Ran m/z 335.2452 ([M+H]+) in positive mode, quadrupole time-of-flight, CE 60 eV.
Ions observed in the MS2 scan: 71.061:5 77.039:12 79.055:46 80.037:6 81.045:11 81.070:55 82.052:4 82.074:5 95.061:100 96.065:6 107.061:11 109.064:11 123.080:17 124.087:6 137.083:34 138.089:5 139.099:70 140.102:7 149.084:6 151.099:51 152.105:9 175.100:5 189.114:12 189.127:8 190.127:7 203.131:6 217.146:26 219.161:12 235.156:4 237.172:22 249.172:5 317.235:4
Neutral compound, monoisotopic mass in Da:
334.2369
Parent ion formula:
C18H31N4O2+
List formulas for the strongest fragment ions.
151.099 C7H11N4+, 139.099 C6H11N4+, 81.070 C6H9+
Ion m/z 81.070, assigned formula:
C6H9+
Loss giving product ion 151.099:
C11H20O2
Proposed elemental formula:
C18H30N4O2
RDB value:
6
Functional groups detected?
alcohol; aniline nitrogen; pyrimidine
Structure, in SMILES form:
CN(CC1(O)CCCC1)c1cc(N(C)CC2(O)CCCC2)ncn1
Exam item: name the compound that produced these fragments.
1-{[(6-{[(1-hydroxycyclopentyl)methyl](methyl)amino}pyrimidin-4-yl)(methyl)amino]methyl}cyclopentan-1-ol
